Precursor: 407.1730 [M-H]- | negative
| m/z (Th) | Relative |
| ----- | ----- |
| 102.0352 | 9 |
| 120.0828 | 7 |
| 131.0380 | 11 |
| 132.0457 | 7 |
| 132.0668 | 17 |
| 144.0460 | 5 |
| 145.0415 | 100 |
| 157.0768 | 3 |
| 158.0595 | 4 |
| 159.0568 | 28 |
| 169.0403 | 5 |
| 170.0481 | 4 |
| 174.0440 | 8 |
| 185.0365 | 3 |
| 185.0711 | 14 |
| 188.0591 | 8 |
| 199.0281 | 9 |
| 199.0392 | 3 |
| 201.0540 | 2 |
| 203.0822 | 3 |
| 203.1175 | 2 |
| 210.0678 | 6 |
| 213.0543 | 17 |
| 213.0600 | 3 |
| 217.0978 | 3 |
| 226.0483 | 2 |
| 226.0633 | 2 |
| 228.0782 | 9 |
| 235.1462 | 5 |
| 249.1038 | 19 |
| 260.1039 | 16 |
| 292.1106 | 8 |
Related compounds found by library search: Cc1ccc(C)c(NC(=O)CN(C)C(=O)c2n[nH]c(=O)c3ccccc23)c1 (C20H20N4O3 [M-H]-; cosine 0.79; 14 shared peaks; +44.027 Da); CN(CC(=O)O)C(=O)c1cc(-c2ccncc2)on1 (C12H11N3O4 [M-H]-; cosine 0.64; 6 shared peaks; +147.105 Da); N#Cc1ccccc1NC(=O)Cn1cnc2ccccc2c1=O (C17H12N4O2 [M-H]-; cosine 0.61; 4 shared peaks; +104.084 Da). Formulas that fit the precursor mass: C22H24N4O4 (+1.3 ppm), C19H30F2O5S (+5.1 ppm), C13H27F3N4O7 (-7.1 ppm); 126 CHNOPSFCl formulas within 10 ppm. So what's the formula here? C22H24N4O4. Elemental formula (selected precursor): C22H23N4O4-. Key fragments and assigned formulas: 260.1039 C13H14N3O3-, 228.0782 C12H10N3O2-, 185.0711 C11H9N2O-, 145.0415 C8H5N2O-, 102.0352 C7H4N-. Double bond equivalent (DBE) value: 13. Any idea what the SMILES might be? COCCN(CC(=O)Nc1cccc(C)c1C)C(=O)c1n[nH]c(=O)c2ccccc12. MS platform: Bruker timsTOF Pro 2. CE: 40 eV. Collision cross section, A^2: 202.6.
